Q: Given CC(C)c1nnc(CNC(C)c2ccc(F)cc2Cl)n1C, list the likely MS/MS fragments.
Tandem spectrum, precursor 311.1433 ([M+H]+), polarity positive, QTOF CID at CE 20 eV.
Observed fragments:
{126.1030, 100} = C6H12N3+,{138.1031, 22} = C7H12N3+,{155.1295, 91} = C7H15N4+,{157.0219, 14} = C8H7ClF+,{186.0482, 2} = C9H10ClFN+,{311.1440, 79} = C15H21ClFN4+
CCS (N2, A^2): 166.9
